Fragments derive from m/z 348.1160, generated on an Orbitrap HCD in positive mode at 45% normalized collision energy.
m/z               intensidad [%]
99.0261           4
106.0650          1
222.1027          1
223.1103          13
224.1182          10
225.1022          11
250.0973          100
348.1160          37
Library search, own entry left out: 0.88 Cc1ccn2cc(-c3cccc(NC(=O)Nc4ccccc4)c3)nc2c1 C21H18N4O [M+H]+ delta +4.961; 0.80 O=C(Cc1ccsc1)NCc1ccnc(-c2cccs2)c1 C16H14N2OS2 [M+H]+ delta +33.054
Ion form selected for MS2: [M+H]+
What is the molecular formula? C20H17N3OS
Which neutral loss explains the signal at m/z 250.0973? C5H6S
Proposed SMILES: Cc1ccc2nc(-c3ccc(NC(=O)Cc4cccs4)cc3)[nH]c2c1
